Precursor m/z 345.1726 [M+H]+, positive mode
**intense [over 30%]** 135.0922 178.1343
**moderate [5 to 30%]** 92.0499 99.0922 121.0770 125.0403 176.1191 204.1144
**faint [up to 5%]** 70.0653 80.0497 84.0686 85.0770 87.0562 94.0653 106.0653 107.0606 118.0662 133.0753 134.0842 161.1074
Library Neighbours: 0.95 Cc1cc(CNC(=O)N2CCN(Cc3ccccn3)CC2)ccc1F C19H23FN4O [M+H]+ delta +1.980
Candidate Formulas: C18H21FN4O2 (+1.4 ppm), C15H25ClF4N2 (+3.2 ppm), C12H26ClFN4O4 (+7.7 ppm); 55 CHNOPSFCl formulas within 10 ppm
Formula: C18H21FN4O2
Fragments: 178.1343 C10H16N3+; 135.0922 C8H11N2+; 125.0403 C7H6FO+; 99.0922 C5H11N2+; 92.0499 C6H6N+
Groups: phenol; tertiary amine; urea; benzene ring; pyridine; piperazine; aryl fluoride
Smiles: O=C(NCc1ccc(O)c(F)c1)N1CCN(Cc2ccccn2)CC1
Instrument: Bruker timsTOF Pro 2
Collision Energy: 40 eV
Ccs: 168.1
